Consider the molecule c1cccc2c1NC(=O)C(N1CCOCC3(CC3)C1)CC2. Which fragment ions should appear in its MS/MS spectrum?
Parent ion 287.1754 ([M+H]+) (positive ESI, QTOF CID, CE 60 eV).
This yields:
m/z, intensité
157.0765, 122
144.0804, 123
132.0811, 999
131.0726, 163
130.0653, 375
117.0577, 955
115.0546, 389
106.0655, 502
105.0701, 159
77.0389, 130
Ion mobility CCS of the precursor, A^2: 166.7
